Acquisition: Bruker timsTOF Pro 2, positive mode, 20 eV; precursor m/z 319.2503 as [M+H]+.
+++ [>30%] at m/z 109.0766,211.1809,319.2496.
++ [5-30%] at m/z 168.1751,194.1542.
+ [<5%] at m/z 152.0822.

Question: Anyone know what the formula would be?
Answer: C18H30N4O
Question: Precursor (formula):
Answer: C18H31N4O+
Question: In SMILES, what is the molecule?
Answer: CC(NC(=O)N1CCCC2(CCCCC2)CC1)c1ccn(C)n1
